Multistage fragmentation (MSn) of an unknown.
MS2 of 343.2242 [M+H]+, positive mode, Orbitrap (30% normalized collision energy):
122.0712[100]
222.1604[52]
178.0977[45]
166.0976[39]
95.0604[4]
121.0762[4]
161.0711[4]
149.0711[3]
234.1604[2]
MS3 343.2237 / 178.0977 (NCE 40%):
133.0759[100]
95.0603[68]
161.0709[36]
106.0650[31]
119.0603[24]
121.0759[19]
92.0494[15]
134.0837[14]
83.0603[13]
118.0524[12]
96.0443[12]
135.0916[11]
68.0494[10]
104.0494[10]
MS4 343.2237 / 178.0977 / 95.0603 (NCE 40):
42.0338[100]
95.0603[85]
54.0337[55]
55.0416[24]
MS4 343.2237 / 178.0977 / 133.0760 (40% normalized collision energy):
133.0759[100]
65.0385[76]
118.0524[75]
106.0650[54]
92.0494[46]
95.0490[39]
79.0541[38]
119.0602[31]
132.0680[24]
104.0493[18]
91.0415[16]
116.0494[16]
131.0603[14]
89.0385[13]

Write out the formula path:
C18H27N6O+, minus C9H15N3 gives C9H12N3O+, minus C4H5NO gives C5H7N2+
C18H27N6O+, minus C9H15N3 gives C9H12N3O+, minus CH3NO gives C8H9N2+
Write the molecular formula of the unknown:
C18H26N6O
Top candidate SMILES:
Cc1cnc(NCC2CC(=O)N(C(C)(C)C)C2c2cnn(C)c2)nc1
